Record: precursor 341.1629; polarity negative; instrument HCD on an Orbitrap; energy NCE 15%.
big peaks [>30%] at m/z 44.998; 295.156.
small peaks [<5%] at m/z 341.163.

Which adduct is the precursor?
[M+HCOO]-
Q: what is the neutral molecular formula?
C17H20N4O
Determine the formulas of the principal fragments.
295.156 C17H19N4O-
What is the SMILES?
O=C(NC1CCc2nnc(Cc3ccccc3)n2C1)C1CC1
